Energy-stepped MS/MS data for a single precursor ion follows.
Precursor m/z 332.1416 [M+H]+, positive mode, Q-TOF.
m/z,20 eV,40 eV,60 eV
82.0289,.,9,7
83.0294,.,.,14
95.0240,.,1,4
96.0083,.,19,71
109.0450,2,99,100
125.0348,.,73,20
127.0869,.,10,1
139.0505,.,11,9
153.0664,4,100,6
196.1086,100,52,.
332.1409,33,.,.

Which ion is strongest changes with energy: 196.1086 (C9H14N3O2+) at the low end, 109.0450 (C7H6F+) at the high end.
{"formula": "C17H18FN3O3", "smiles": "o1ccc(C(=O)N2CCCN(C(=O)Cc3cccc(F)c3)CC2)n1"}
